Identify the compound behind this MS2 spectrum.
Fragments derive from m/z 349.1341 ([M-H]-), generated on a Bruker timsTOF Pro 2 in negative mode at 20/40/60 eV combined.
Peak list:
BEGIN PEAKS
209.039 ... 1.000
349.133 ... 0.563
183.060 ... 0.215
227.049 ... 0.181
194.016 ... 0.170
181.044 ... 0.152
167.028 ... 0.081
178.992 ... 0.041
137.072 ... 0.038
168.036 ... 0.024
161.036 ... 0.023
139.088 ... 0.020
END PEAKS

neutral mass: 350.1413
precursor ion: C16H21N4O3S-
fragments: 227.049 C9H11N2O3S-; 209.039 C9H9N2O2S-; 194.016 C8H6N2O2S-; 183.060 C8H11N2OS-; 181.044 C8H9N2OS-; 167.028 C7H7N2OS-; 137.072 C7H9N2O-
formula: C16H22N4O3S
rdbe: 8
groups: ester; thioether; pyrazole; pyrimidine
smiles: CSc1nc(C)c(CCC(=O)OCCc2c(C)n[nH]c2C)c(=O)[nH]1
